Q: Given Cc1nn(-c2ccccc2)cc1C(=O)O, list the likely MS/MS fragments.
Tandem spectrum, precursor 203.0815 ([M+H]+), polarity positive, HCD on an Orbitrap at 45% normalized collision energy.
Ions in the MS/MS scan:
(203.0814,12) C11H11N2O2+,
(185.0709,43) C11H9N2O+,
(159.0915,53) C10H11N2+,
(144.0443,31),
(132.0807,17),
(130.0650,9),
(118.0650,48),
(117.0572,56),
(116.0494,13),
(106.0650,10),
(104.0494,11),
(95.0490,39),
(91.0541,100),
(77.0385,14) C6H5+,
(56.0494,11),
(42.0338,29)
